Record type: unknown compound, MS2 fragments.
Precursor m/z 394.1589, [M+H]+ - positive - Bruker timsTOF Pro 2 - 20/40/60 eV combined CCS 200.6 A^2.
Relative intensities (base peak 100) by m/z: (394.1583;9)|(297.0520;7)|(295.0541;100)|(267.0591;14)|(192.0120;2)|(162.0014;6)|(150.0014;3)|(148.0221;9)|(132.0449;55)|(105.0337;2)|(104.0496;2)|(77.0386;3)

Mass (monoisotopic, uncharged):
393.1511
Identify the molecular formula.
C22H23N3O2S
Unsaturation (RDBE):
13
Which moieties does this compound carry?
amide, thioether, benzene ring, pyrimidine
Give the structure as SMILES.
O=C(CSc1nc2ccccc2c(=O)n1-c1ccccc1)NC1CCCCC1
Name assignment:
N-cyclohexyl-2-[(4-oxo-3-phenyl-3,4-dihydroquinazolin-2-yl)sulfanyl]acetamide
